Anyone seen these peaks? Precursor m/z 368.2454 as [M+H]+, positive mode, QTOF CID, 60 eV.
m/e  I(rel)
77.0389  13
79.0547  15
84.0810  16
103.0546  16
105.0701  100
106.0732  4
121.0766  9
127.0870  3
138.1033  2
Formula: C21H29N5O
Smiles: CC(c1ccccc1)N1CCC(NC(=O)NC2CCc3[nH]ncc3C2)CC1
